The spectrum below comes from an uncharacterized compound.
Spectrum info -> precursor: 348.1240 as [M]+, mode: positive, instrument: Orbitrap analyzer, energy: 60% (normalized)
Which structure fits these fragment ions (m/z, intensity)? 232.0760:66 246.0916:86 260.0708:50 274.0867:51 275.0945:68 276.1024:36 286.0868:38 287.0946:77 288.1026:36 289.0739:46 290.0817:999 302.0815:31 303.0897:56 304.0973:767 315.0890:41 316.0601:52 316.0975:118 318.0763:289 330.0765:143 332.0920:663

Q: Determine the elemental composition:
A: C21H18NO4+
Q: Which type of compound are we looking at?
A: Quaternary benzophenanthridine alkaloids
Q: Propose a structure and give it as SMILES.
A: COc1ccc2c(c[n+](C)c3c4cc5c(cc4ccc23)OCO5)c1OC
Q: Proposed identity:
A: chelerythrine
Q: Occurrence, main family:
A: Papaveraceae
